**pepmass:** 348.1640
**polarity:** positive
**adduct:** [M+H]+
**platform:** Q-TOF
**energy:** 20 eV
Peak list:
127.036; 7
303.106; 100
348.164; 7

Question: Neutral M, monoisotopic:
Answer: 347.1558
Question: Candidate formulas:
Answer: C12H25N7OS2 (+1.5 ppm), C17H19F2N5O (+2.8 ppm), C9H23F2N7O3S (+4.6 ppm), C16H21N5O4 (-7.6 ppm); 48 CHNOPSFCl formulas within 10 ppm
Question: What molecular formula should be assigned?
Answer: C17H19F2N5O
Question: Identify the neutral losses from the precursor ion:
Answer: C2H7N (dimethylamine or ethylamine) to 303.106
Question: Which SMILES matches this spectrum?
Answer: Cc1noc2ncnc(N(CCN(C)C)Cc3ccc(F)c(F)c3)c12
